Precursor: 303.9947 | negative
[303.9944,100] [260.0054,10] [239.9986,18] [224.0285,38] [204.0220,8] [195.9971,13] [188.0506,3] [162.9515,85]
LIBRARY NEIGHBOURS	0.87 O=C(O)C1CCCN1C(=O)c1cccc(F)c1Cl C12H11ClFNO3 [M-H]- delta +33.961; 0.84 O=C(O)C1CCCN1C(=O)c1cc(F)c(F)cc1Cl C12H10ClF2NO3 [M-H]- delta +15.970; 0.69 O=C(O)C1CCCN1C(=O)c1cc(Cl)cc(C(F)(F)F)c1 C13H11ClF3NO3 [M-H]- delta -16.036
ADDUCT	[M-H]-
FORMULA	C12H10Cl2FNO3
FRAGMENTS	260.0054 C11H9Cl2FNO-, 239.9986 C11H8Cl2NO-, 224.0285 C11H8ClFNO-, 195.9971 C9H4ClFNO-, 162.9515 C6H2Cl2F-
GROUPS	carboxylic acid, amide, benzene ring, pyrrolidine, aryl fluoride, aryl chloride
SMILES	O=C(O)C1CCCN1C(=O)c1cc(F)c(Cl)cc1Cl
INSTRUMENT	Bruker timsTOF Pro 2
COLLISION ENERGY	stepped 20/40/60 eV
CCS	162.2
